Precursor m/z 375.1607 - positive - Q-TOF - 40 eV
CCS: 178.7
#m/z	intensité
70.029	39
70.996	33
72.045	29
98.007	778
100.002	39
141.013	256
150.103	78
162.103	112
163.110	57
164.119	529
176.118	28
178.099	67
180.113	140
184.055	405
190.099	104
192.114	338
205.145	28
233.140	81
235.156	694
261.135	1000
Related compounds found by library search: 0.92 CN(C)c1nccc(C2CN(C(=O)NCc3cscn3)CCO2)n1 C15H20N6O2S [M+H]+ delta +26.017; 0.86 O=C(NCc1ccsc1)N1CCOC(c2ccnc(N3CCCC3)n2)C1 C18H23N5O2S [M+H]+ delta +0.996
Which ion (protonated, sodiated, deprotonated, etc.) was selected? [M+H]+
Give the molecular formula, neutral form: C17H22N6O2S
Degree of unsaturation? 10
Identify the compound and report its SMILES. O=C(NCc1cscn1)N1CCOC(c2ccnc(N3CCCC3)n2)C1
